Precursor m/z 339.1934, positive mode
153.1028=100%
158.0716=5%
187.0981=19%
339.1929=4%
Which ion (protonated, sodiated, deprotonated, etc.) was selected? [M+H]+. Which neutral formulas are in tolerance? C18H22N6O (+1.8 ppm), C17H26F4O2 (-2.3 ppm), C12H24F2N6O3 (-4.9 ppm), C20H28F2S (-5.5 ppm), C12H27ClN6O3 (+8.3 ppm); 36 CHNOPSFCl formulas within 10 ppm. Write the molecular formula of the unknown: C18H22N6O. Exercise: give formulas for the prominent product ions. 187.0981 C10H11N4+; 158.0716 C9H8N3+; 153.1028 C8H13N2O+. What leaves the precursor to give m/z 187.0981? C8H12N2O. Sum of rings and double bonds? 11. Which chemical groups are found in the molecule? secondary amine; benzene ring; pyrazole. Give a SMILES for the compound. Cn1nccc1C1OCCC1CNCc1cccc(-n2cncn2)c1. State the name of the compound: {[(2R,3S)-2-(1-methyl-1H-pyrazol-5-yl)oxolan-3-yl]methyl}({[3-(1H-1,2,4-triazol-1-yl)phenyl]methyl})amine. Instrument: Bruker timsTOF Pro 2. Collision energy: 20 eV. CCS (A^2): 174.5.
